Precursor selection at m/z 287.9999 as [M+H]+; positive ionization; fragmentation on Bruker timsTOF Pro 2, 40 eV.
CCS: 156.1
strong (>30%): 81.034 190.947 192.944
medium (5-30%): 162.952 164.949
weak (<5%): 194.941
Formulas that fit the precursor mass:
C7H10FNO6S2 (-2.6 ppm), C12H8Cl2FNO2 (+3.5 ppm), C8F3N5O4 (+8.3 ppm); 48 CHNOPSFCl formulas within 10 ppm
Neutral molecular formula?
C12H8Cl2FNO2
For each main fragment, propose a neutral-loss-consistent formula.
190.947 C7H2Cl2FO+; 162.952 C6H2Cl2F+; 81.034 C5H5O+
Hydrogen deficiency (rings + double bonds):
8
Compound:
2,4-dichloro-5-fluoro-N-[(furan-2-yl)methyl]benzamide
Tentative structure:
O=C(NCc1ccco1)c1cc(F)c(Cl)cc1Cl
